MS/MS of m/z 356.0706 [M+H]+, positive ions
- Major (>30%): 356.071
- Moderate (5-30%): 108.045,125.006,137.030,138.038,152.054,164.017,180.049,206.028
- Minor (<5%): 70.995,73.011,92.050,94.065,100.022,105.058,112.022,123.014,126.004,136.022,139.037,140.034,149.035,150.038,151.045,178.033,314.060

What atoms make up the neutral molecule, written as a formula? C17H13N3O4S. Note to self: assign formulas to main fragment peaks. 206.028 C10H8NO2S+, 180.049 C9H10NOS+, 178.033 C9H8NOS+, 164.017 C8H6NOS+, 152.054 C8H10NS+, 138.038 C7H8NS+, 137.030 C7H7NS+, 108.045 C6H6NO+. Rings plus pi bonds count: 13. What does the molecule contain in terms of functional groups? amide; benzene ring; furan; thiazole. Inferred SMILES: Cc1ccc(-c2nc(C)c(C(=O)Nc3ccc4oc(=O)[nH]c4c3)s2)o1. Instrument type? Bruker timsTOF Pro 2. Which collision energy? stepped 20/40/60 eV. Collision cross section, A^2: 187.0.
